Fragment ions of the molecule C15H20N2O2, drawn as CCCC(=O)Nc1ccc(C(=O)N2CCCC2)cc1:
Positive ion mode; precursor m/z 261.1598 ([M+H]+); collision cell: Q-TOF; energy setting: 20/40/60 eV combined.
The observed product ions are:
# S over 30%
120.0448 [C7H6NO+]	190.0869 [C11H12NO2+]	261.1603 [C15H21N2O2+]
# M 5 to 30%
92.0497 [C6H6N+]	98.0605 [C5H8NO+]
# W up to 5%
65.0390	121.0287
CCS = 168.0
